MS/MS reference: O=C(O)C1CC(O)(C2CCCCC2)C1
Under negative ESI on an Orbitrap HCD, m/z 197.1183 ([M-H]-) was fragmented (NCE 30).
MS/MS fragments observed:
[peak 197.118 / 100 (C11H17O3-) | peak 179.107 / 21 (C11H15O2-) | peak 164.084 / 2 (C10H12O2-) | peak 153.128 / 73 (C10H17O-) | peak 151.112 / 16 (C10H15O-) | peak 137.097 / 4 (C9H13O-) | peak 125.097 / 7 (C8H13O-) | peak 113.004 / 6 | peak 111.081 / 3 (C7H11O-) | peak 85.065 / 3 (C5H9O-) | peak 71.013 / 6 (C3H3O2-)]
